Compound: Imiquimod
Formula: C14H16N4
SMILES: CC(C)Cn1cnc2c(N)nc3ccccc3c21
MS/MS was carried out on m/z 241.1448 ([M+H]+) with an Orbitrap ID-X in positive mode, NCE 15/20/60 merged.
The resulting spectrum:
m/z:241.1447 I:100 ann:C14H17N4+
m/z:185.0822 I:35 ann:C10H9N4+
m/z:168.0558 I:3 ann:C10H6N3+
m/z:141.0448 I:7
m/z:114.0339 I:3
m/z:57.0699 I:4 ann:C4H9+
m/z:41.0387 I:2 ann:C3H5+
